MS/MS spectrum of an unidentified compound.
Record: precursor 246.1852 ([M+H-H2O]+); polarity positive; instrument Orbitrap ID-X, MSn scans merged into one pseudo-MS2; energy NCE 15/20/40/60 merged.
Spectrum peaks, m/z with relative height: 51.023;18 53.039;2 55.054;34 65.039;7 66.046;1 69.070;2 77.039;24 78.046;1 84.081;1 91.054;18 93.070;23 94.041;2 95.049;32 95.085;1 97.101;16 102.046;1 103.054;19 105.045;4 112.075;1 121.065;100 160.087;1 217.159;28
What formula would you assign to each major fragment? 217.159 C15H21O+; 121.065 C8H9O+; 103.054 C8H7+; 95.049 C6H7O+; 93.070 C7H9+; 77.039 C6H5+; 55.054 C4H7+; 51.023 C4H3+. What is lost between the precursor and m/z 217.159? CH3N. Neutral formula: C16H25NO2. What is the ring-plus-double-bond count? 5. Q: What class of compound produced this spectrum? Benzenoids / Phenol ethers. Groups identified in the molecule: alcohol; primary amine; benzene ring. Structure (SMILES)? c1ccc(C(O)CCN)cc1OCC1CCCCC1. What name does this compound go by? Emixustat.
